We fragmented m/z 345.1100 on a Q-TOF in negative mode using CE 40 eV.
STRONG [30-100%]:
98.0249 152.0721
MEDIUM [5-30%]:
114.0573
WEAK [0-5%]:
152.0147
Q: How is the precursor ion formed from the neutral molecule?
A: [M-H]-
Q: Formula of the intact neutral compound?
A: C17H18N2O6
Q: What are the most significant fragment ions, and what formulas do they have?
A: 152.0721 C8H10NO2-, 114.0573 C5H8NO2-, 98.0249 C4H4NO2-
Q: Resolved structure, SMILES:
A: O=C(O)C1CCN(C(=O)C2CC(=O)N(c3ccc4c(c3)OCO4)C2)C1
